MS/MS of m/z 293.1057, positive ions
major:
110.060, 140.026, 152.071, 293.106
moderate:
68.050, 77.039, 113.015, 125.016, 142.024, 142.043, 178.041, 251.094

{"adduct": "[M+H]+", "formula": "C15H17ClN2O2", "smiles": "Cc1ccc(NC(=O)CCc2c(C)noc2C)c(Cl)c1", "instrument": "Bruker timsTOF Pro 2", "collision_energy": "stepped 20/40/60 eV", "ccs": "169.6"}
